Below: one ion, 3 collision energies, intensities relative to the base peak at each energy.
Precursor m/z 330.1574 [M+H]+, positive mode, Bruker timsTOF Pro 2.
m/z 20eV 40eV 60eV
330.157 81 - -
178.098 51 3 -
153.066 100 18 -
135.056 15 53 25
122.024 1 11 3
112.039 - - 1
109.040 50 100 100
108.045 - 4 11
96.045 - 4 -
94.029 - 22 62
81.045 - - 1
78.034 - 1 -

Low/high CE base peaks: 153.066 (C7H9N2O2+) / 109.040 (C5H5N2O+).
Q: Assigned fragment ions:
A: 178.098 C9H12N3O+, 153.066 C7H9N2O2+, 135.056 C7H7N2O+, 122.024 C6H4NO2+, 109.040 C5H5N2O+, 108.045 C6H6NO+, 94.029 C5H4NO+
Q: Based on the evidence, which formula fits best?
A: C16H19N5O3
Q: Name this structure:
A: N-methyl-4-{[1-(1-methyl-1H-pyrazole-5-carbonyl)pyrrolidin-3-yl]oxy}pyridine-2-carboxamide
Q: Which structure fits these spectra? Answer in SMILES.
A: CNC(=O)c1cc(OC2CCN(C(=O)c3ccnn3C)C2)ccn1
